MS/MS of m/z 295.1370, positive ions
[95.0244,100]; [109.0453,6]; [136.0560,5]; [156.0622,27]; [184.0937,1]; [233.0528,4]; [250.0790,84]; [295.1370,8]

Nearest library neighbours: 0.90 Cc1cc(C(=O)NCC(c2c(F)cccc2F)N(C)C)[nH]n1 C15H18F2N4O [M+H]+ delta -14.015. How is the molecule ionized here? [M+H]+. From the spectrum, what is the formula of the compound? C14H16F2N4O. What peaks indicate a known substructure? 109.0453 = fluorobenzyl. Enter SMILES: c1cc(F)c(C(CNC(=O)c2cc[nH]n2)N(C)C)c(F)c1. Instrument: Bruker timsTOF Pro 2. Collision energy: stepped 20/40/60 eV. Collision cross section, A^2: 162.6.
